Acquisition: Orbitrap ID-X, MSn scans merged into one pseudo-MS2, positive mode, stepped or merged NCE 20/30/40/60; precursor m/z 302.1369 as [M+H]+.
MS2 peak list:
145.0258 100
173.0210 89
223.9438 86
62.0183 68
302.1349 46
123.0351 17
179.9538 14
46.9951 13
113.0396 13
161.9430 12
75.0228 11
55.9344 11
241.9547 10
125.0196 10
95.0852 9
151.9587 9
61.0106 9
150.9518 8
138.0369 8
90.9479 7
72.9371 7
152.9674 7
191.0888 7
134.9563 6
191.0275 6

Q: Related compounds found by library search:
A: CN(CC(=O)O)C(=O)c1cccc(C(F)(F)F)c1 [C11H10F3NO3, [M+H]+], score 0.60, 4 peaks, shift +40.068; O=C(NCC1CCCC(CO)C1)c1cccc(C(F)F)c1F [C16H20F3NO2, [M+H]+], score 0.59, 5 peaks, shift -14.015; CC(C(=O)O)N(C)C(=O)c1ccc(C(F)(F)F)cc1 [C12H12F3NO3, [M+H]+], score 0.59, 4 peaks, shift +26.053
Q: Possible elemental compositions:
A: C10H16FN7O3 (-0.8 ppm), C15H18F3NO2 (+2.2 ppm), C13H15N7O2 (+3.0 ppm); 15 CHNOPSFCl formulas within 5 ppm
Q: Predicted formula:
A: C15H18F3NO2
Q: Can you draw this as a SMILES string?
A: CC1(CNC(=O)c2cccc(C(F)(F)F)c2)CCOCC1
